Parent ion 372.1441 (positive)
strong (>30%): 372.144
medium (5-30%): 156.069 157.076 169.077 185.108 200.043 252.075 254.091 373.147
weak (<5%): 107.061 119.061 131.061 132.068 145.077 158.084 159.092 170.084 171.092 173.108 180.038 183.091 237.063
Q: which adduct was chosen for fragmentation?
[M+H]+
Formulas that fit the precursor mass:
C14H27Cl2N3O4 (-2.8 ppm), C19H16F3N5 (+2.8 ppm), C13H26NO9P (+6.2 ppm); 84 CHNOPSFCl formulas within 10 ppm
Deduce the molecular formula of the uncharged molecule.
C19H16F3N5
Annotated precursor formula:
C19H17F3N5+
Notes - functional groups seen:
nitrile; benzene ring; pyridine; piperidine; imidazole; trifluoromethyl
Molecular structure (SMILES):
N#Cc1ccc(C(F)(F)F)nc1N1CCC(c2nc3ccccc3[nH]2)CC1
MS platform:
Bruker timsTOF Pro 2
Collision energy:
20/40/60 eV combined
Collision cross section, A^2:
183.9
